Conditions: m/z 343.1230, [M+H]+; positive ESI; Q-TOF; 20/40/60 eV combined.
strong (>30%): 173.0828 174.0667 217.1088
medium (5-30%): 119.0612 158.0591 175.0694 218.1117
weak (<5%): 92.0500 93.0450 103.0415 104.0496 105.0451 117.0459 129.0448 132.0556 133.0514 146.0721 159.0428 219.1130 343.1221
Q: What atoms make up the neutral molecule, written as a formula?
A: C17H18N4O2S
Q: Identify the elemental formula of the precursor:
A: C17H19N4O2S+
Q: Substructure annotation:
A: amide; benzene ring; pyrazole
Q: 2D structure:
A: Cn1ncc(C(=O)NCCS(=O)c2ccccc2)c1-n1cccc1
